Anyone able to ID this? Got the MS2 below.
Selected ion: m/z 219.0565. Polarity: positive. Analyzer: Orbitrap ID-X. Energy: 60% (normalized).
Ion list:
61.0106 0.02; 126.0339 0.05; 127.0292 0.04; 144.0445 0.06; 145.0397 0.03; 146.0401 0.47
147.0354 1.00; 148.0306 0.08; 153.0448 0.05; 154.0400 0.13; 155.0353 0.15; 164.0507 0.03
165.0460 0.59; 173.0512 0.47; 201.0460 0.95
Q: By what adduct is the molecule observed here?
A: [M+H]+
Q: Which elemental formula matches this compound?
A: C11H7FN2O2
Q: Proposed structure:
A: O=C(O)c1c(F)cccc1-c1ncccn1
Q: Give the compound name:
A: 2-fluoro-6-(pyrimidin-2-yl)benzoic acid
